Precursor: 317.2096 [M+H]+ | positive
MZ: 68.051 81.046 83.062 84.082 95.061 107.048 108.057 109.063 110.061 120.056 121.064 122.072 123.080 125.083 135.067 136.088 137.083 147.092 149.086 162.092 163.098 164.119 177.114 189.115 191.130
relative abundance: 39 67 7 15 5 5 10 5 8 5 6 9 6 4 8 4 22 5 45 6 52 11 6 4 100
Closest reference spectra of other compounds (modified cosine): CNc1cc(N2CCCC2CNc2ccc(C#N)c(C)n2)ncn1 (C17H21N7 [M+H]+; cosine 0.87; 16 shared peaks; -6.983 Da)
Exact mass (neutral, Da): 316.2012
Candidate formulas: C15H28F4O2 (-0.7 ppm), C18H27F3O (+2.9 ppm), C16H24N6O (+3.7 ppm), C16H32N2S2 (+5.2 ppm); 16 CHNOPSFCl formulas within 10 ppm
So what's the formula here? C16H24N6O
Proposed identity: 6-[2-({[(3,5-dimethyl-1,2-oxazol-4-yl)methyl]amino}methyl)pyrrolidin-1-yl]-N-methylpyrimidin-4-amine
What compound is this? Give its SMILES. CNc1cc(N2CCCC2CNCc2c(C)noc2C)ncn1
Instrument: Bruker timsTOF Pro 2
CE: 60 eV
